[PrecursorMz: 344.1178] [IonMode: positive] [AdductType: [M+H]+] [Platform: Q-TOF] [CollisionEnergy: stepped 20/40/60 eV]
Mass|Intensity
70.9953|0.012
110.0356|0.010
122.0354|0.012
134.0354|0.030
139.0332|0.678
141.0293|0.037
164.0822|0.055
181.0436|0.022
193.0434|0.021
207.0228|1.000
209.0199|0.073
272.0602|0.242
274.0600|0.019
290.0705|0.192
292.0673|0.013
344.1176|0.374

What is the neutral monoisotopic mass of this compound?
343.1103
What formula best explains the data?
C16H17N5O2S
Assigned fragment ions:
290.0705 C12H12N5O2S+, 272.0602 C12H10N5OS+, 207.0228 C9H7N2O2S+, 164.0822 C8H10N3O+, 139.0332 C6H7N2S+
Please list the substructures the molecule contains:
amide; pyrazole; thiazole; pyrimidine
Elucidated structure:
Cc1sc2ncc(C(=O)Nc3ccnn3CC3CC3)c(=O)n2c1C
